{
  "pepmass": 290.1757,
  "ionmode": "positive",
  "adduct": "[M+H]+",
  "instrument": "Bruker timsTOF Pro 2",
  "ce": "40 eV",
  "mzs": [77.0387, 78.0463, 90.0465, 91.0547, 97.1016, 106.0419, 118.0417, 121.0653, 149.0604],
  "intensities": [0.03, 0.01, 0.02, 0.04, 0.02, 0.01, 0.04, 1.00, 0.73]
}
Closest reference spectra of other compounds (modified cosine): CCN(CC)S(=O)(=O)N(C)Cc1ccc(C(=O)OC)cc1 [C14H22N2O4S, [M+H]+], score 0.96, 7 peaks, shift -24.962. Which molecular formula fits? C17H23NO3. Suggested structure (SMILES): COC(=O)c1ccc(CNC(=O)CC2CCCCC2)cc1. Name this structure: methyl 4-[(2-cyclohexylacetamido)methyl]benzoate.
